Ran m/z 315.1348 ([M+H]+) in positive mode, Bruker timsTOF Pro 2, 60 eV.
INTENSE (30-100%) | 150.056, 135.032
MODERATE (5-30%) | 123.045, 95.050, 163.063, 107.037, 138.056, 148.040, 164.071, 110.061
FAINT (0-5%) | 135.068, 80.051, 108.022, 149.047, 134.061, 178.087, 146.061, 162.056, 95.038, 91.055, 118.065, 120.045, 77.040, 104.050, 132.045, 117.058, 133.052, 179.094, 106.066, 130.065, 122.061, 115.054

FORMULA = C17H18N2O4
PRECURSOR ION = C17H19N2O4+
FRAGMENTS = 163.063 C9H9NO2+; 150.056 C8H8NO2+; 148.040 C8H6NO2+; 138.056 C7H8NO2+; 135.032 C7H5NO2+; 123.045 C7H7O2+; 107.037 C6H5NO+; 95.050 C6H7O+
SMILES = COc1ccc2c(c1)N(C(=O)c1cc(C3CC3)no1)CC(C)O2
